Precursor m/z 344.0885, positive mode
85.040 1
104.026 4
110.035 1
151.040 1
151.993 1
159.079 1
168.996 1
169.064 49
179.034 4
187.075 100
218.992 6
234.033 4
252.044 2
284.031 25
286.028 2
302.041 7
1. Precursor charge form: [M+H]+
2. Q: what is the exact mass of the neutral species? 343.0802
3. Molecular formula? C14H15F2N3O3S
4. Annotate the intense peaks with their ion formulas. 302.041 C11H10F2N3O3S+, 284.031 C11H8F2N3O2S+, 234.033 C10H8N3O2S+, 218.992 C8H5F2O3S+
5. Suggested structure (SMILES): CC(C)n1nccc1NC(=O)c1ccc(S(=O)(=O)C(F)F)cc1
6. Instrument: Bruker timsTOF Pro 2
7. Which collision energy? 40 eV
8. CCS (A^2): 184.1
